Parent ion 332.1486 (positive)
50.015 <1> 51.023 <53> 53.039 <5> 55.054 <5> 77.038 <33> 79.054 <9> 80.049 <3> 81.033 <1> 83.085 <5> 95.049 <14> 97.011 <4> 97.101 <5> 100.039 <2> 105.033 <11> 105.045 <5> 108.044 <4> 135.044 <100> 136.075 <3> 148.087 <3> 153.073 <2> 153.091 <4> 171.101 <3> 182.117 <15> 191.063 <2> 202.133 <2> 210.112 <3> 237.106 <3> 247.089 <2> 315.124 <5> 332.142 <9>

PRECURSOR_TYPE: [M+H]+
Enter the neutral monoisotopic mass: 331.1420
Candidate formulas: C13H22ClN5O3 (+0.6 ppm), C18H21NO5 (-2.0 ppm), C11H18FN7O4 (+2.7 ppm); 22 CHNOPSFCl formulas within 5 ppm
Formula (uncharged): C18H21NO5
State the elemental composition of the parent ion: C18H22NO5+
Assigned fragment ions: 182.117 C10H16NO2+; 135.044 C8H7O2+; 95.049 C6H7O+; 77.038 C6H5+; 51.023 C4H3+
RDBE: 9
Proposed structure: CC12CCC(C(=O)NCc3ccc4c(c3)OCO4)(OC1=O)C2(C)C
Instrument: Orbitrap ID-X, MSn scans merged into one pseudo-MS2
Energy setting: merged NCE 20/30/40/60
